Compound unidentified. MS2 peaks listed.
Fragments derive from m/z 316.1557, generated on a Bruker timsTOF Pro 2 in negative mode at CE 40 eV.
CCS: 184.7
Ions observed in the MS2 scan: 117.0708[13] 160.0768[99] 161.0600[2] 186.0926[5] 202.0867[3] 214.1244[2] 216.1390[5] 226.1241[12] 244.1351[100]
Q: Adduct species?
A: [M-H]-
Q: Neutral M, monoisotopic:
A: 317.1627
Q: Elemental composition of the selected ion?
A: C18H22NO4-
Q: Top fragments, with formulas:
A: 244.1351 C15H18NO2-, 160.0768 C10H10NO-, 117.0708 C9H9-
Q: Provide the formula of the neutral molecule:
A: C18H23NO4
Q: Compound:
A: 3-[1-(2,3-dihydro-1H-inden-5-yl)-N-[(oxolan-2-yl)methyl]formamido]propanoic acid
Q: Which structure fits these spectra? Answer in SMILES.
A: C1COC(CN(CCC(=O)O)C(=O)c2ccc3c(c2)CCC3)C1
